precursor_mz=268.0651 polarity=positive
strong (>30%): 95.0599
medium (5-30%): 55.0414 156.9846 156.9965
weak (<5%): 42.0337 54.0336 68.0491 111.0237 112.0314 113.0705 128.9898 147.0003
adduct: [M+H]+
candidate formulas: C12H11ClFN3O (+1.3 ppm), C11H11FN3O2P (+2.0 ppm), C9H12ClF2N3O2 (-2.9 ppm); 14 CHNOPSFCl formulas within 5 ppm
formula: C12H11ClFN3O
smiles: Cn1ccc(CNC(=O)c2ccc(F)cc2Cl)n1
instrument: Orbitrap ID-X
collision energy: 60% (normalized)
